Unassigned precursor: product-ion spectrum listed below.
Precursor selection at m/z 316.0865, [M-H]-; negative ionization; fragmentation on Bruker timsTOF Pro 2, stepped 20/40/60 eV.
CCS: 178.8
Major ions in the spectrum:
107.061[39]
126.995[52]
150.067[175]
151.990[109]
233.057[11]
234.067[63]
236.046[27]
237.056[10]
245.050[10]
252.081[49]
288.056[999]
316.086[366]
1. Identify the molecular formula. C16H16ClN3O2
2. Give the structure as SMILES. Clc1cccc2c1OCCC2NC(=O)c1ccnc(NC)c1
